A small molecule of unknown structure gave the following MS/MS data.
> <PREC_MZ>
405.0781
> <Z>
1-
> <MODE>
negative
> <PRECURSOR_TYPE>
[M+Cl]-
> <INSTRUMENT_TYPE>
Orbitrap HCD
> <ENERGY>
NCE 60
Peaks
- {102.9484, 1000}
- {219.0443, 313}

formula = C20H19ClN2O3
groups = amide; ketone; methoxy; aniline nitrogen; benzene ring; aryl chloride
smiles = COc1ccc(NC(=O)c2ccc(NC3=C(C)C(=O)CC3)c(Cl)c2)cc1
